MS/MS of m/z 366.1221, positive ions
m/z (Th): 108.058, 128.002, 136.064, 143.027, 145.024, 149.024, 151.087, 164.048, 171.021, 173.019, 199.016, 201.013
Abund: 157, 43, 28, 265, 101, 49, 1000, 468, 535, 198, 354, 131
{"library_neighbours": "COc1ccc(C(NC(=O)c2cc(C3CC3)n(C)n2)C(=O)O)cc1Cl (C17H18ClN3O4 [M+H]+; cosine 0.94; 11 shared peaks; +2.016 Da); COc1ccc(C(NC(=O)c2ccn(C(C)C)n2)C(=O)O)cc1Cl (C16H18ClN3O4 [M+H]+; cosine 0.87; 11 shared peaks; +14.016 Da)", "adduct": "[M+H]+", "formula": "C17H20ClN3O4", "precursor_ion": "C17H21ClN3O4+", "fragments": "199.016 C9H8ClO3+; 171.021 C8H8ClO2+; 151.087 C8H11N2O+; 149.024 C8H5O3+; 143.027 C7H8ClO+", "groups": "carboxylic acid; amide; methoxy; benzene ring; pyrazole; aryl chloride", "smiles": "COc1ccc(C(NC(=O)c2cc(C(C)C)n(C)n2)C(=O)O)cc1Cl", "instrument": "Bruker timsTOF Pro 2", "collision_energy": "40 eV", "ccs": "192.5"}
